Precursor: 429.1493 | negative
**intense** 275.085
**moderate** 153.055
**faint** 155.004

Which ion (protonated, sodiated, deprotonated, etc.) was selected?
[M-H]-
neutral_monoisotopic_mass:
430.1562
Chemical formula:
C22H26N2O5S
Elemental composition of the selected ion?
C22H25N2O5S-
Give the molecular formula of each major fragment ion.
275.085 C14H15N2O2S-; 155.004 C6H5NO2S-
SMILES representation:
CN(Cc1ccccc1)S(=O)(=O)c1ccc(NC(=O)C2CCCCC2C(=O)O)cc1
Chemical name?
2-[(4-{[benzyl(methyl)amino]sulfonyl}anilino)carbonyl]cyclohexanecarboxylic acid
MS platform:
Orbitrap ID-X
Collision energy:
30% (normalized)
